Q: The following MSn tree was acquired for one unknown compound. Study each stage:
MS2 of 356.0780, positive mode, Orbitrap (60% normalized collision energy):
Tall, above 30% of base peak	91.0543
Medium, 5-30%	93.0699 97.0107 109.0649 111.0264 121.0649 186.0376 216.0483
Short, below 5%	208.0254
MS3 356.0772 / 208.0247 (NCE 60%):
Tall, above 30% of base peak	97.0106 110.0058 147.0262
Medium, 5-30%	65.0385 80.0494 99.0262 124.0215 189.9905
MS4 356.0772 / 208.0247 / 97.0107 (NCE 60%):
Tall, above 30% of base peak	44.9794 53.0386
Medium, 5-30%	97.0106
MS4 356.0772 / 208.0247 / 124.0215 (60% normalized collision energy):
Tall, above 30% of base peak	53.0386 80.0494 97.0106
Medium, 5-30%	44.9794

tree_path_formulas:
C19H18NO2S2+, minus C9H8O2 gives C10H10NS2+, minus C5H5NS gives C5H5S+
C19H18NO2S2+, minus C9H8O2 gives C10H10NS2+, minus C4H4S gives C6H6NS+
State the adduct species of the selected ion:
[M+H-H2O]+
Based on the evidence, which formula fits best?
C19H19NO3S2
Q: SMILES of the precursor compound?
Cc1ccccc1OCC(=O)NCC(O)(c1cccs1)c1cccs1
